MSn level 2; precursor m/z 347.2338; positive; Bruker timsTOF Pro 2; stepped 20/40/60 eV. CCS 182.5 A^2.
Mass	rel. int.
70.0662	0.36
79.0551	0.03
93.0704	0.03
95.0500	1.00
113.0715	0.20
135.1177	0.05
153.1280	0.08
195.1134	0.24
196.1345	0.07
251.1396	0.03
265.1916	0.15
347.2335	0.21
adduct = [M+H]+
candidate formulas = C20H30N2O3 (+2.5 ppm), C19H35ClO3 (-2.7 ppm), C10H28F2N8O3 (+3.7 ppm), C20H30F4 (-5.3 ppm), C25H30O (-9.1 ppm); 20 CHNOPSFCl formulas within 10 ppm
formula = C20H30N2O3
smiles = Cc1ccc(CN(C(=O)NC2CCOC3(CCCCC3)C2)C2CC2)o1
